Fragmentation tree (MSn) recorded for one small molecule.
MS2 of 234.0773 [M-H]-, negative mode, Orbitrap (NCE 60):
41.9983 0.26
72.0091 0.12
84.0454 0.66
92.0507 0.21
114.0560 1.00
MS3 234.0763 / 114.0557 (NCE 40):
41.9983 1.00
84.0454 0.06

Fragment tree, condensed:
C12H12NO4-, minus C7H4O2 gives C5H8NO2-
Formula: C12H13NO4
Smiles: C1(C(=O)Nc2cccc(C(=O)O)c2)CCCO1
